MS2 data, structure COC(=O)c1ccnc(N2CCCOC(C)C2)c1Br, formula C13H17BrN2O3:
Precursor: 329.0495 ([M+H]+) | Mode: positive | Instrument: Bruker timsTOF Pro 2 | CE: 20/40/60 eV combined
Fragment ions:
       m/z  intensity assignment
================================
   132.032          8   C7H4N2O+
   155.945         10   C5H3BrN+
   177.066          7  C9H9N2O2+
   198.951          7 C6H4BrN2O+
   210.950         18 C7H4BrN2O+
   229.969          7 C7H7BrN2O2+
   242.977         76 C8H8BrN2O2+
   254.977          8 C9H8BrN2O2+
   256.993          7 C9H10BrN2O2+
   271.008         36 C10H12BrN2O2+
   285.024         55 C11H14BrN2O2+
   329.050        100 C13H18BrN2O3+
Collision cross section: 162.0
